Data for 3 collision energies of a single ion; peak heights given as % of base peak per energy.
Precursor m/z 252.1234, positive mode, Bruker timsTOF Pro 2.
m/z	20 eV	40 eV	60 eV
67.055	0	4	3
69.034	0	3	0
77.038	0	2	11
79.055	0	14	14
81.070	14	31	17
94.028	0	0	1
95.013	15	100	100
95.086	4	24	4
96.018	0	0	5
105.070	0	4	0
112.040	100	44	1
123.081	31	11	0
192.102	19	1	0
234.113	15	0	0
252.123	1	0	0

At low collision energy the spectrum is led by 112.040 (C5H6NO2+); at high energy, 95.013 (C5H3O2+) takes over.
Name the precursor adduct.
[M+H]+
Which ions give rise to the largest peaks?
234.113 C13H16NO3+, 192.102 C11H14NO2+, 123.081 C8H11O+, 112.040 C5H6NO2+, 95.086 C7H11+, 95.013 C5H3O2+, 81.070 C6H9+, 79.055 C6H7+
What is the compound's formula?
C13H17NO4
Can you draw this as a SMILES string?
O=C(O)CC1(NC(=O)c2ccco2)CCCCC1
